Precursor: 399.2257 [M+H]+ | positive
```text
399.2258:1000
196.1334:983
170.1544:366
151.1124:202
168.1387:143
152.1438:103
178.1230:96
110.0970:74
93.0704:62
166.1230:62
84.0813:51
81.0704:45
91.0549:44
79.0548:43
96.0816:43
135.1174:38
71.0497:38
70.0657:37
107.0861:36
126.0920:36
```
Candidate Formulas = C21H29F3N2O2 (+0.8 ppm), C11H30N10O4S (+3.0 ppm), C15H34N4O6S (-3.7 ppm), C16H30N8O2S (-7.1 ppm), C17H25F3N8 (+7.5 ppm); 68 CHNOPSFCl formulas within 10 ppm
Formula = C21H29F3N2O2
Diagnostic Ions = 84.0813 = tetrahydropyridinium (piperidine type)
Groups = urea; benzene ring; piperidine; trifluoromethyl
Smiles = O=C(NCC(Cc1ccccc1)C(F)(F)F)N1CCCC(C2CCCCO2)C1
Instrument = Bruker timsTOF Pro 2
Collision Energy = stepped 20/40/60 eV
Ccs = 186.9
